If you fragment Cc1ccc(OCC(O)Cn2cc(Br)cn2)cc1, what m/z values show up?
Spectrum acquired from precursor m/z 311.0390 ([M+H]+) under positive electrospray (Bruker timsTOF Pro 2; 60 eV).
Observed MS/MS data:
strong (>30%): 77.039 80.037 91.055 146.955 158.956
medium (5-30%): 68.037
CCS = 163.8
